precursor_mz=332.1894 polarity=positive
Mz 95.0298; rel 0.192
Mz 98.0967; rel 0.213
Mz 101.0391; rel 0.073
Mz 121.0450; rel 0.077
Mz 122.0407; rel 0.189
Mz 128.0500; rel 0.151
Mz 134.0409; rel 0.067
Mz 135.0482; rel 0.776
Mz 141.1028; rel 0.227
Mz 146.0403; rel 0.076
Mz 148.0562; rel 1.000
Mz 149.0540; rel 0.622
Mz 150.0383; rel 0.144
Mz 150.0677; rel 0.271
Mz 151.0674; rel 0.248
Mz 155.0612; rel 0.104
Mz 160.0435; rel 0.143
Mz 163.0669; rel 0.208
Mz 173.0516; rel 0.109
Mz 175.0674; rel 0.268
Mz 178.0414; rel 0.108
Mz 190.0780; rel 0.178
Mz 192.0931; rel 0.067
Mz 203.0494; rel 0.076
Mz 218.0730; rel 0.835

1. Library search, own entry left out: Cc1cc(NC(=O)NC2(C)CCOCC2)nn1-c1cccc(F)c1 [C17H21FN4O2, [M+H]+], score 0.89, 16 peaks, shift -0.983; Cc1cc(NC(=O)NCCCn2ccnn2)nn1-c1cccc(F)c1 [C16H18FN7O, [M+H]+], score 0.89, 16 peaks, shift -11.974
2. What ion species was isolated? [M+H]+
3. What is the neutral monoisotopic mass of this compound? 331.1808
4. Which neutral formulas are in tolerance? C17H25N5S (-2.8 ppm), C9H24ClF2N9 (+3.0 ppm), C17H22FN5O (+3.9 ppm), C11H27F2N5O2S (-9.7 ppm); 23 CHNOPSFCl formulas within 10 ppm
5. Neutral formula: C17H22FN5O
6. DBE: 9
7. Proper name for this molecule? 3-[1-(3-fluorophenyl)-5-methyl-1H-pyrazol-3-yl]-1-(1-methylpiperidin-4-yl)urea
8. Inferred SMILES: O=C(Nc1cc(C)n(-c2cccc(F)c2)n1)NC1CCN(C)CC1
9. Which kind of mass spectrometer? Bruker timsTOF Pro 2
10. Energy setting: 60 eV
